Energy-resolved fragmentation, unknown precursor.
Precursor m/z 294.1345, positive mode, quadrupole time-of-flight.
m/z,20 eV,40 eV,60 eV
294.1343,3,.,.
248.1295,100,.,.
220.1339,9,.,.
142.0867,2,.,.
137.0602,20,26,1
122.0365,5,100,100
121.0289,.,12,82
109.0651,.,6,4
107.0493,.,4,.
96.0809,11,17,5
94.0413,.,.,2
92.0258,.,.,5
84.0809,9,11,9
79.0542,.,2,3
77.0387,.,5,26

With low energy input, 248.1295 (C14H18NO3+) is the prominent product ion; with high energy input, 122.0365 (C7H6O2+) is.
Q: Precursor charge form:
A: [M+H]+
Q: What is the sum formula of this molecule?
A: C15H19NO5
Q: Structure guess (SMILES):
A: COc1ccccc1OCC(=O)NC1(C(=O)O)CCCC1
